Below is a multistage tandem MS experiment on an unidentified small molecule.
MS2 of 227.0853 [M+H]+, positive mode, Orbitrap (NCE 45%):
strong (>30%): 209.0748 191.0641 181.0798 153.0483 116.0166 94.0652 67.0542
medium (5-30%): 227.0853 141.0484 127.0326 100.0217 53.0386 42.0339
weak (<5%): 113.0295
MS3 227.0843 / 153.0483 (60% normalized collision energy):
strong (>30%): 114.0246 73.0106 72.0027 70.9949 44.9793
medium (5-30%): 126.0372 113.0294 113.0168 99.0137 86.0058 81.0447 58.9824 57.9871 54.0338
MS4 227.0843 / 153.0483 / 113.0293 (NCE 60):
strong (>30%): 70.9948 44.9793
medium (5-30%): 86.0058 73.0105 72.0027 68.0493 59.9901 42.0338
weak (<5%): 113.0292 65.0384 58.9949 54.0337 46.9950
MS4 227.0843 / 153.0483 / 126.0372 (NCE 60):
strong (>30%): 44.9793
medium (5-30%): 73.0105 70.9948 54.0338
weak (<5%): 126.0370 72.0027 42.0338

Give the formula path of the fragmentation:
C10H15N2O2S+, minus C3H6O2 gives C7H9N2S+, minus C2H2N gives C5H7NS+
C10H15N2O2S+, minus C3H6O2 gives C7H9N2S+, minus CHN gives C6H8NS+
{"formula": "C10H14N2O2S", "smiles": "Cc1csc(N2CCCC(C(=O)O)C2)n1"}
